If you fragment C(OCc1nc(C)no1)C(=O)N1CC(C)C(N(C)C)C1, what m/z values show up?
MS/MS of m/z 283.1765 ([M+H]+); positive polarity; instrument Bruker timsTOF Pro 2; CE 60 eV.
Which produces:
```
67.0419 / 27% C4H5N+
69.0446 / 37% C3H5N2+
70.0655 / 5% C4H8N+
71.0600 / 9% C3H7N2+
80.0496 / 7% C5H6N+
81.0572 / 7% C5H7N+
82.0655 / 28% C5H8N+
83.0602 / 5% C4H7N2+
84.0812 / 24% C5H10N+
85.0762 / 28% C4H9N2+
86.0843 / 17% C4H10N2+
94.0641 / 4% C6H8N+
96.0808 / 28% C6H10N+
97.0397 / 100% C4H5N2O+
112.1125 / 5% C7H14N+
127.0505 / 6% C5H7N2O2+
```
Ion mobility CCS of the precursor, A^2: 158.4
